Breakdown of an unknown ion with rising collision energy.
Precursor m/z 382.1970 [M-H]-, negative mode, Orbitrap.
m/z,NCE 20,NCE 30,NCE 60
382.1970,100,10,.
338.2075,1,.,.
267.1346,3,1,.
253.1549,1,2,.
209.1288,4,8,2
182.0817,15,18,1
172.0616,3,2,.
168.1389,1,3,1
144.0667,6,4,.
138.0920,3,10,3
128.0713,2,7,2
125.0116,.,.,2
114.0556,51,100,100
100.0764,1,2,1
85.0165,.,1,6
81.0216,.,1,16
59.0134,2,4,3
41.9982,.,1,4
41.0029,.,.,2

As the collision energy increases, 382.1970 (C18H28N3O6-) gives way to 114.0556 (C5H8NO2-) as the dominant ion.
Exercise: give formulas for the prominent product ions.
182.0817 C9H12NO3-; 138.0920 C8H12NO-; 114.0556 C5H8NO2-; 81.0216 C4H3NO-
MolecularFormula:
C18H29N3O6
SMILES:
CCCNC(=O)C1OC1C(=O)NC(C(=O)N1CCCC1C(=O)O)C(C)CC
